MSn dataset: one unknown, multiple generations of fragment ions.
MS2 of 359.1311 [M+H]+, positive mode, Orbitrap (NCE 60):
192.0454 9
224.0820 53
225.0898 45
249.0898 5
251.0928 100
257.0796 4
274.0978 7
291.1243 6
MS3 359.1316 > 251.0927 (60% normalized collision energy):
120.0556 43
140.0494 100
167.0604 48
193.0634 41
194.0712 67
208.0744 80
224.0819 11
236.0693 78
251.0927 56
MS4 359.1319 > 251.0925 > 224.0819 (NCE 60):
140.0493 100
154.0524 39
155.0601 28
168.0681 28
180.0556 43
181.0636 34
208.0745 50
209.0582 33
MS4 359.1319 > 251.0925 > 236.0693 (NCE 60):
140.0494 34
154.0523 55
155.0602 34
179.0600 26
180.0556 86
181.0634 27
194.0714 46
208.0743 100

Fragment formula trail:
C18H17F2N4O2+ -(C4H6F2O)-> C14H11N4O+ -(CHN)-> C13H10N3O+
C18H17F2N4O2+ -(C4H6F2O)-> C14H11N4O+ -(CH3)-> C13H8N4O+
Assigned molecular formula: C18H16F2N4O2
Proposed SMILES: Cn1c(=O)[nH]c2ncc(-c3cccc(C(=O)NC4(C(F)F)CC4)c3)cc21
